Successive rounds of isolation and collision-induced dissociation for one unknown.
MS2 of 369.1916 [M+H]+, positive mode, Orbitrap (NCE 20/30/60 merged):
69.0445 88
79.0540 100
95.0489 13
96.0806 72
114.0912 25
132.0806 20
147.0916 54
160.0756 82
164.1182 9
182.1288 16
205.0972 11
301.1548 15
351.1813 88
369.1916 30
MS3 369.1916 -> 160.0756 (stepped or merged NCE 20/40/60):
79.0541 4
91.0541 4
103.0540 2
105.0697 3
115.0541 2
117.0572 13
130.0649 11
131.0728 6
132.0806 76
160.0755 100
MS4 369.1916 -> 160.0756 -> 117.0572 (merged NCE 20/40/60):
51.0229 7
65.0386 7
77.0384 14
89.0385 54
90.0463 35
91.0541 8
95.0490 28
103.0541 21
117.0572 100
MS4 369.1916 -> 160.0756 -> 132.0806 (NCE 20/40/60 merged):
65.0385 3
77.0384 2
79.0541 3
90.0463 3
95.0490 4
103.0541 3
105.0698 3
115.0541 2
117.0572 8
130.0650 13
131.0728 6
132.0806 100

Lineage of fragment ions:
C20H25N4O3+ -(C10H15N3O2)-> C10H10NO+ -(C2H3O)-> C8H7N+
C20H25N4O3+ -(C10H15N3O2)-> C10H10NO+ -(CO)-> C9H10N+
MolecularFormula: C20H24N4O3. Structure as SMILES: O=C1CCc2cc(CC(=O)NC3CC(Cn4cccn4)CC3O)ccc2N1.
